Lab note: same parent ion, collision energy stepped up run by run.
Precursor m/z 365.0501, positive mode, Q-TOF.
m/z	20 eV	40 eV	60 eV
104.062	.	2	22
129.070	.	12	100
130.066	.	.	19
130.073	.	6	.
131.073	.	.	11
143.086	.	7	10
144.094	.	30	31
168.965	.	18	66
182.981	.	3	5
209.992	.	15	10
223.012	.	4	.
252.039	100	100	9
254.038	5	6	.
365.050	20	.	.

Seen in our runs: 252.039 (C12H15BrN+) tops the low-energy scan, 129.070 (C10H9+) tops the high-energy scan.
{"adduct": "[M+H]+", "formula": "C16H17BrN2O3", "smiles": "O=C(O)c1coc(CN2CC(c3ccc(Br)cc3)CC2C)n1", "name": "2-{[4-(4-bromophenyl)-2-methylpyrrolidin-1-yl]methyl}-1,3-oxazole-4-carboxylic acid"}
